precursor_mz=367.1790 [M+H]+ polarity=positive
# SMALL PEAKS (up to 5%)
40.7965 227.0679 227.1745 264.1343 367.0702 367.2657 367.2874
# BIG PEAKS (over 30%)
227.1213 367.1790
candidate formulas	C15H28FN2O5P (-0.7 ppm), C19H27ClN2O3 (+1.9 ppm), C17H26N4O3S (-2.3 ppm), C14H28Cl2N6O (+4.3 ppm); 29 CHNOPSFCl formulas within 5 ppm
formula	C17H26N4O3S
groups	amide; tertiary amine; thioether; piperidine
smiles	O=C(C1CCCN(Cc2nnc(C3CCOC3)o2)C1)N1CCSCC1
name	4-(1-{[5-(oxolan-3-yl)-1,3,4-oxadiazol-2-yl]methyl}piperidine-3-carbonyl)thiomorpholine
instrument	Orbitrap ID-X
collision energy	20% (normalized)
